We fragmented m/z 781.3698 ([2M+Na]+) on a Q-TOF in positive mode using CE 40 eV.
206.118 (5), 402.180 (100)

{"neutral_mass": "379.1896", "formula": "C22H25N3O3", "smiles": "o1c(-c2ccc(C)c(C)c2)nnc1C(C)N1CCOc2cc(OC)ccc2C1"}
